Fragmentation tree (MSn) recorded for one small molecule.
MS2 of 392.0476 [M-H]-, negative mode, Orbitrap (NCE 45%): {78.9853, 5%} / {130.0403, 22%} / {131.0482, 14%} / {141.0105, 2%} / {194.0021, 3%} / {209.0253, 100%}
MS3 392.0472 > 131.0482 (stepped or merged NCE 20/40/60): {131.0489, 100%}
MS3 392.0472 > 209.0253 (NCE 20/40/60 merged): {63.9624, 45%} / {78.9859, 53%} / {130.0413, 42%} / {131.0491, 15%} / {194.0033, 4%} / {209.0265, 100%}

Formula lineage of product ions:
C17H15ClN3O4S- -(C10H10ClO4S)-> C7H5N3-
Question: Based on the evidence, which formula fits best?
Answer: C17H16ClN3O4S
Question: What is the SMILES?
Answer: Cc1cc(Cl)ccc1OCc1nc(-c2ccc(NS(C)(=O)=O)cc2)no1
